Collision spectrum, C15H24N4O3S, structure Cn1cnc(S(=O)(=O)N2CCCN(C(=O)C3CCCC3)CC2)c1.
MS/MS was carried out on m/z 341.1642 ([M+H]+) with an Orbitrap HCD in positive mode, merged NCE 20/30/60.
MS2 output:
'44.0494': 3 = C2H6N+; '58.0649': 4 = C3H8N+; '69.0696': 33 = C5H9+; '83.0601': 28 = C4H7N2+; '91.0539': 4; '97.0644': 4 = C6H9O+; '99.0914': 7 = C5H11N2+; '163.0172': 6; '163.0535': 4 = C5H11N2O2S+; '188.0489': 3 = C6H10N3O2S+; '245.1068': 100 = C9H17N4O2S+; '341.1632': 30 = C15H25N4O3S+.
